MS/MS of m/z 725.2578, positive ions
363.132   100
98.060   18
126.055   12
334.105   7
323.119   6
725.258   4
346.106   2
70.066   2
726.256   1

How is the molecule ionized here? [2M+H]+. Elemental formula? C19H17F3N2O2. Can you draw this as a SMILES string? O=C1CCC(C(=O)Nc2ccc(-c3ccccc3)c(C(F)(F)F)c2)CN1. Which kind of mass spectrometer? Bruker timsTOF Pro 2. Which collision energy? stepped 20/40/60 eV. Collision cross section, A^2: 250.7.
